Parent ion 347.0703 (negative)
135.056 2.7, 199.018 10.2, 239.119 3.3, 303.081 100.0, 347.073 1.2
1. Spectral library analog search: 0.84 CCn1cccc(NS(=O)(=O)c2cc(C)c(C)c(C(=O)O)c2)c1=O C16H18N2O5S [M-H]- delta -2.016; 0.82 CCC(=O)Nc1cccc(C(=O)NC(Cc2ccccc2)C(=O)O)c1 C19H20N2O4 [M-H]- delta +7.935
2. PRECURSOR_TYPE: [M-H]-
3. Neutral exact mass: 348.0780
4. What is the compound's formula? C16H16N2O5S
5. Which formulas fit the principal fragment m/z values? 303.081 C15H15N2O3S-, 199.018 C7H7N2O3S-
6. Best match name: 2-{2-[(4-carbamoylbenzenesulfonamido)methyl]phenyl}acetic acid
7. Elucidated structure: NC(=O)c1ccc(S(=O)(=O)NCc2ccccc2CC(=O)O)cc1
8. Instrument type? Bruker timsTOF Pro 2
9. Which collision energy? 20 eV
10. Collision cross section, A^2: 168.5
